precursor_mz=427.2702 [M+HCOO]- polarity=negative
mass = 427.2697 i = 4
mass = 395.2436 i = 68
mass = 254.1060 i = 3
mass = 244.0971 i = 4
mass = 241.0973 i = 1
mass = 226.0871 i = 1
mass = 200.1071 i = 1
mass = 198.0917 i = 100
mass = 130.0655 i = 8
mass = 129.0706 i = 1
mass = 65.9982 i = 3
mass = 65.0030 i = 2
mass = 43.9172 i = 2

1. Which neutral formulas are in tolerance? C20H40F2O2S (+0.8 ppm), C23H42S2 (-2.1 ppm), C23H34N4O (-3.3 ppm), C15H35FN6O4 (+4.2 ppm); 14 CHNOPSFCl formulas within 5 ppm
2. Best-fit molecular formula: C23H34N4O
3. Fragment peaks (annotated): 198.0917 C13H12NO-
4. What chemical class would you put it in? Pyrroles / Substituted pyrroles
5. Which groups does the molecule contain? amide, tertiary amine, benzene ring, piperazine
6. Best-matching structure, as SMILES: CCN1CCN(CCCNC(=O)c2cc(-c3ccc(C)c(C)c3)[nH]c2C)CC1
7. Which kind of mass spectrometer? Orbitrap ID-X, MSn scans merged into one pseudo-MS2
8. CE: NCE 20/30/40/60 merged
